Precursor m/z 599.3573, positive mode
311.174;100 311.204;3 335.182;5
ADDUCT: [2M+Na]+
FORMULA: C17H24N2O2
FRAGMENTS: 311.174 C17H24N2NaO2+
INSTRUMENT: Bruker timsTOF Pro 2
COLLISION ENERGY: 20 eV
CCS: 243.5
